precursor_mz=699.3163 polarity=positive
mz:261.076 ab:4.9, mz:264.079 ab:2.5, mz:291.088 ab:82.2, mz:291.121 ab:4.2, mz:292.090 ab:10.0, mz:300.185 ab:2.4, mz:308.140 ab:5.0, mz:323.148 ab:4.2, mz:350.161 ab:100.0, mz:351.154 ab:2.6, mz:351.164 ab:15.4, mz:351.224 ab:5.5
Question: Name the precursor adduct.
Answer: [2M+H]+
Question: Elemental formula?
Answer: C19H19N5O2
Question: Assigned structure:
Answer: CCN(C)C(=O)c1cccc(C(=O)Nc2cccc(-n3cnnc3)c2)c1
Question: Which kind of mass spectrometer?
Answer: Bruker timsTOF Pro 2
Question: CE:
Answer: 60 eV
Question: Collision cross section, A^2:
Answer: 259.8
